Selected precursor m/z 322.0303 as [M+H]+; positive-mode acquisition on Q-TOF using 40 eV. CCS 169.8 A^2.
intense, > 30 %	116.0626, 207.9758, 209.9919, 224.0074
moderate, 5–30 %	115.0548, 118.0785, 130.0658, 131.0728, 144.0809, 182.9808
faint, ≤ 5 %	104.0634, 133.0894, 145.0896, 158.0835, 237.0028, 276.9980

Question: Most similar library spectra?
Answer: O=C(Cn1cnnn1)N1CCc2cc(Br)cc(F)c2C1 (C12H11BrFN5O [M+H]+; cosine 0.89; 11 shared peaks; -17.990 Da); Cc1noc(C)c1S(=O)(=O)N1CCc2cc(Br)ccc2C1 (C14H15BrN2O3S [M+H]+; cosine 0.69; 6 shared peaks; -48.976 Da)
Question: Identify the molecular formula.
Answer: C12H12BrN5O
Question: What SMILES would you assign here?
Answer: O=C(Cn1cnnn1)N1CCc2cccc(Br)c2C1
Question: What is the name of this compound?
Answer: 1-(8-bromo-1,2,3,4-tetrahydroisoquinolin-2-yl)-2-(1H-1,2,3,4-tetrazol-1-yl)ethan-1-one
